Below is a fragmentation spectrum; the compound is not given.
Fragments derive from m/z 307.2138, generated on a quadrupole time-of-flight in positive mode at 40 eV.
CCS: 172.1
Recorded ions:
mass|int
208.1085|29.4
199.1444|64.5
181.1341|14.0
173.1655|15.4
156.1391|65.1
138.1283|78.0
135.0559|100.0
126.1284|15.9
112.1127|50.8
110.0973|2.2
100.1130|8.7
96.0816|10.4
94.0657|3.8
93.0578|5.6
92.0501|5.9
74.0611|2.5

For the [M+H]+ case the neutral comes to 307.2138 - 1.0073 = 306.2065 Da.
Exam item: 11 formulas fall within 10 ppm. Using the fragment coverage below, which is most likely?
C13H27FN4O3 -0.6 ppm, 68%
C14H31N2O3P -2.3 ppm, 68%
C16H26N4O2 +3.1 ppm, 100%
C11H27ClN8 +5.9 ppm, 66%
C9H23FN10O +8.1 ppm, 78%
The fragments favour C16H26N4O2 (+3.1 ppm; RDBE 6).
Assigned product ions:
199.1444 C10H19N2O2+, loss of C6H8N2
156.1391 C9H18NO+, loss of C7H9N3O
138.1283 C9H16N+, loss of C7H11N3O2
135.0559 C7H7N2O+, loss of C9H20N2O
112.1127 C7H14N+, loss of C9H13N3O2
Assign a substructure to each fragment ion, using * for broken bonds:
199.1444 *C(=O)NCC(O)CN1CCC(C)CC1
156.1391 *CC(O)CN1CCC(C)CC1
138.1283 *CC(*)CN1CCC(C)CC1
135.0559 *C(=O)NCc1ccncc1
Annotated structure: 3-[2-hydroxy-3-(4-methylpiperidin-1-yl)propyl]-1-[(pyridin-4-yl)methyl]urea (C16H26N4O2), CC1CCN(CC(O)CNC(=O)NCc2ccncc2)CC1
